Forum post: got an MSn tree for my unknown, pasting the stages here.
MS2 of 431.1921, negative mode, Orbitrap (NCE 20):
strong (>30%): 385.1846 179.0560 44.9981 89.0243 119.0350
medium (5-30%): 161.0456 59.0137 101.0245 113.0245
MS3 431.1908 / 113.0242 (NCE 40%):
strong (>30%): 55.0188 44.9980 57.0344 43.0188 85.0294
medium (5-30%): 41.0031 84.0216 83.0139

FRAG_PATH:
C20H31O10-, minus C15H26O7 gives C5H5O3-
{"adduct": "[M+HCOO]-", "formula": "C19H30O8", "class": "Fatty Acyls / Fatty acyl glycosides", "smiles": "C(O)C(C=CC1C(C)=CC(=O)CC1(C)C)OC1OC(CO)C(O)C(O)C1O"}
